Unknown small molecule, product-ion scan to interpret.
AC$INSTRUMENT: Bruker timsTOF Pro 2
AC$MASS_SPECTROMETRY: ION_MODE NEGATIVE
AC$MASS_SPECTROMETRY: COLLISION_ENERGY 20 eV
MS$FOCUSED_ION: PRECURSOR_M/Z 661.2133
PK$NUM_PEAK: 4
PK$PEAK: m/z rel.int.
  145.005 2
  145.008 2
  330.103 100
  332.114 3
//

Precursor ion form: [2M-H]-. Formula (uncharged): C15H17N5O2S. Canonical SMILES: C1(c2nc3cc(NS(=O)(=O)c4cnn(C)c4)ccc3[nH]2)CCC1. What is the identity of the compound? N-(2-cyclobutyl-1H-1,3-benzodiazol-5-yl)-1-methyl-1H-pyrazole-4-sulfonamide.
